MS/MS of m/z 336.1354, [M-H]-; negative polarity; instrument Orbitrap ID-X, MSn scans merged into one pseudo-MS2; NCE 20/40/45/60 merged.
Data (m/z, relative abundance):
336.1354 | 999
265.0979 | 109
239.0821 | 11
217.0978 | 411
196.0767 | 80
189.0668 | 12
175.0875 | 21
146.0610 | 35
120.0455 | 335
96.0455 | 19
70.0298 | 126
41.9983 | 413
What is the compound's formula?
C19H19N3O3
Resolved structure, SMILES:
c1cccc(NC(=O)c2ccc(C(=O)N3CCNC(=O)CC3)cc2)c1
